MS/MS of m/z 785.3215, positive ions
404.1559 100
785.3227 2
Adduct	[2M+Na]+
Formula	C19H22F3N3O2
Rdbe	9
Instrument	Bruker timsTOF Pro 2
Collision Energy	20/40/60 eV combined
Ccs	285.1
